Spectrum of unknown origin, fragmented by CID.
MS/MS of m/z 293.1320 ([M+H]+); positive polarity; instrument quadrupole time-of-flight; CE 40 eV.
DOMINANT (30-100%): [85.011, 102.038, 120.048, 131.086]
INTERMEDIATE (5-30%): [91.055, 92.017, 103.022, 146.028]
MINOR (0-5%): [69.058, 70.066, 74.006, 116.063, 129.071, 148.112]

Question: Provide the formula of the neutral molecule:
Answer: C15H20N2O2S
Question: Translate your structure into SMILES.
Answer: CC1c2ccccc2CC1NC(=O)NC1CCS(=O)C1
